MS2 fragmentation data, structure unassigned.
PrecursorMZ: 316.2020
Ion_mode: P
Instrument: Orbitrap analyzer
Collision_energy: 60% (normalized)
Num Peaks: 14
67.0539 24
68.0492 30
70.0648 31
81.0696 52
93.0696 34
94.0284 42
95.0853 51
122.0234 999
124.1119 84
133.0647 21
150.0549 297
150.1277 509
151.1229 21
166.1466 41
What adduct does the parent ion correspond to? [M+H]+. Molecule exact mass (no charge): 315.1947. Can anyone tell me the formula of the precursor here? C18H26N3O2+. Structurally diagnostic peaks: 70.0648 = pyrrolinium (proline/pyrrolidine immonium). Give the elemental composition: C18H25N3O2. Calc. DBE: 8. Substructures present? amide, tertiary amine, pyridine, pyrrolidine. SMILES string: CCOc1ccc(C(=O)N2CC(N3CC4CCCC4C3)C2)cn1.
